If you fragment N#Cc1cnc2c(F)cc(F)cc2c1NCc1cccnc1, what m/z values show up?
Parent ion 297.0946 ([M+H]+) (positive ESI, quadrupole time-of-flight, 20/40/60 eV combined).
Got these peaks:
**dominant [30-100%]** 92.050 [C6H6N+]; 93.058; 297.095 [C16H11F2N4+]
**intermediate [5-30%]** 65.039
**minor [0-5%]** 67.042
CCS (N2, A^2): 168.8
